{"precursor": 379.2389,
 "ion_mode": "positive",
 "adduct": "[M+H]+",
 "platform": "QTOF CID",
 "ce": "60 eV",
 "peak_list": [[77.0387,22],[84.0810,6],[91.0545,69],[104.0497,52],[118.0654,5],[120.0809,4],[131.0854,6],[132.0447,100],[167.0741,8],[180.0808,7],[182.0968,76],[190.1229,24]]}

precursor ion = C24H31N2O2+
fragments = 190.1229 C12H16NO+; 182.0968 C13H12N+; 132.0447 C8H6NO+; 104.0497 C7H6N+; 91.0545 C7H7+
diagnostic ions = 91.0545 = benzyl/tropylium; 84.0810 = tetrahydropyridinium (piperidine type); 77.0387 = phenyl
formula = C24H30N2O2
groups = amide, tertiary amine, benzene ring, piperidine
smiles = C1CCCC1OC1CCN(C(C(=O)Nc2ccccc2)c2ccccc2)CC1
name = 2-[4-(cyclopentyloxy)piperidin-1-yl]-N,2-diphenylacetamide
